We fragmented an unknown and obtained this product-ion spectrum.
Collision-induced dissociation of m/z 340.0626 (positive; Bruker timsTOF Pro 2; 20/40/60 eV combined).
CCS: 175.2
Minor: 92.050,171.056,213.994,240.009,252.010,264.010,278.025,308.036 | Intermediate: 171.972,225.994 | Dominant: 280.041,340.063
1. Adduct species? [M+H]+
2. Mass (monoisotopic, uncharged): 339.0541
3. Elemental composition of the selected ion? C15H16Cl2N3O2+
4. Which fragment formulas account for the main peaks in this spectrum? 308.036 C14H12Cl2N3O+, 280.041 C13H12Cl2N3+, 264.010 C12H8Cl2N3+, 240.009 C10H8Cl2N3+, 225.994 C9H6Cl2N3+
5. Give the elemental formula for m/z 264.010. C12H8Cl2N3+
6. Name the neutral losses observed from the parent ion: CH4O (methanol) to 308.036
7. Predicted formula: C15H15Cl2N3O2
8. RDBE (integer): 9
9. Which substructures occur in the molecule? ester, methoxy, benzene ring, aryl chloride
10. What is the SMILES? COC(=O)C1CCc2nnc(-c3ccc(Cl)cc3Cl)n2CC1
